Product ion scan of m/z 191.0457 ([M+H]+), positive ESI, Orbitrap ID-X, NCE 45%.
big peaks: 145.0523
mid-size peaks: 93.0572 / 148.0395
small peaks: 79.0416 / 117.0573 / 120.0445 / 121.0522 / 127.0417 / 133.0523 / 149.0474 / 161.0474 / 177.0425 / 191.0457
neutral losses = NO2 (a nitro radical) to 145.0523
formula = C9H6N2O3
rdbe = 8
class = Quinolines and derivatives / Nitroquinolines and derivatives
smiles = c12cccnc1c(O)ccc2[N+](=O)[O-]
name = Nitroxoline
